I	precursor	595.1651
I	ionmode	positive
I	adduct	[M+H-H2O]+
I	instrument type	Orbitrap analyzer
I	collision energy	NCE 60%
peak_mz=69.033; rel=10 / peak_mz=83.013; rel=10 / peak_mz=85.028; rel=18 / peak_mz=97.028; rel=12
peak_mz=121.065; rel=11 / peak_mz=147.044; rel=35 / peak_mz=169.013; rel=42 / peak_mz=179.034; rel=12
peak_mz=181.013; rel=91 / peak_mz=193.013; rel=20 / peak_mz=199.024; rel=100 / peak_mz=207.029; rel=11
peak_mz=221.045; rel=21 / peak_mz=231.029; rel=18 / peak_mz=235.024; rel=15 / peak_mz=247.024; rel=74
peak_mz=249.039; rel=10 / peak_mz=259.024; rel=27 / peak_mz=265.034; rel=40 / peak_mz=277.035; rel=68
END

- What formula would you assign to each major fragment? 277.035 C13H9O7+, 199.024 C8H7O6+, 181.013 C8H5O5+
- Which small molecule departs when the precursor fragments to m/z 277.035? C14H22O8
- Formula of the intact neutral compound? C27H32O16
- Double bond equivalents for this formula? 12
- SMILES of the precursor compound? O=C1C(=C(O)C=Cc2ccc(O)cc2)C(O)=C(C2OC(CO)C(O)C(O)C2O)C(=O)C1(O)C1OC(CO)C(O)C(O)C1O
- Name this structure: Hydroxysafflor Yellow A
- The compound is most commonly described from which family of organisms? Asteraceae
